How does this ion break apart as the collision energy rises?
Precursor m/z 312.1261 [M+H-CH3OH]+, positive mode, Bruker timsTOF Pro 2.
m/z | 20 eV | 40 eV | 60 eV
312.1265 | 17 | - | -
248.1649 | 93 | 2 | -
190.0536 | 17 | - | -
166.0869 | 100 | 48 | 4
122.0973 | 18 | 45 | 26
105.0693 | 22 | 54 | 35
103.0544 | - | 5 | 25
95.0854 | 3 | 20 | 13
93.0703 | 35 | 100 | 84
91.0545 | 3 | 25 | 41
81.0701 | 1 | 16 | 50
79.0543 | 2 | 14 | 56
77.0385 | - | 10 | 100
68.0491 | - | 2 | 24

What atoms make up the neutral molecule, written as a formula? C16H25NO5S
Best-matching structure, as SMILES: COC(=O)C1CCCCC1S(=O)(=O)N1CC2CC3CC2C1C3O
